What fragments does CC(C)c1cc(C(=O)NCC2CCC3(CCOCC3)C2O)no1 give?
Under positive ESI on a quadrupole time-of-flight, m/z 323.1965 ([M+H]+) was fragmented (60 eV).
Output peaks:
#peak_mz | abundance [%]
77.040 | 21
79.055 | 34
91.055 | 60
93.071 | 11
103.055 | 9
105.071 | 48
107.087 | 17
138.055 | 100
Ion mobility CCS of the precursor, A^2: 181.1
